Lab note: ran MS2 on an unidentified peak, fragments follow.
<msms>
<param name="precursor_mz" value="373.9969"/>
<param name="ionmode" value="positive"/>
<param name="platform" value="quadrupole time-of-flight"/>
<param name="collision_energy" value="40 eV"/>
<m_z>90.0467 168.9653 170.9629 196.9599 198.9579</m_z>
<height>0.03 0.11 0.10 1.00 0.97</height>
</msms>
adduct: [M+H]+
formula: C16H12BrN3OS
smiles: Cc1ccc(C(=O)Nc2nc(-c3ccccc3)ns2)c(Br)c1
